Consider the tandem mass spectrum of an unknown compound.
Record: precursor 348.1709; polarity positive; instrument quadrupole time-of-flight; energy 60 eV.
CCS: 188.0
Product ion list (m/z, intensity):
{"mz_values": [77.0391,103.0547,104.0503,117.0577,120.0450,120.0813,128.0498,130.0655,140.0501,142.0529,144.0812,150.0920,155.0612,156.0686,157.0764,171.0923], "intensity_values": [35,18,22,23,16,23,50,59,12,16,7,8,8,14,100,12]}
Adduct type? [M+H]+. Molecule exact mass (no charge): 347.1634. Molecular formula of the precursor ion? C21H22N3O2+. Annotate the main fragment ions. 157.0764 C10H9N2+, 130.0655 C9H8N+, 128.0498 C9H6N+, 120.0813 C8H10N+, 77.0391 C6H5+. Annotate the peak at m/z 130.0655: C9H8N+. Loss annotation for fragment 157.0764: C11H13NO2. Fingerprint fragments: 77.0391 = phenyl. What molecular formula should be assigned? C21H21N3O2. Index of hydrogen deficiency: 13. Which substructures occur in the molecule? amide, benzene ring, pyrazole. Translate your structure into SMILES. CC1COc2ccccc2N1C(=O)CCc1cnn(-c2ccccc2)c1.
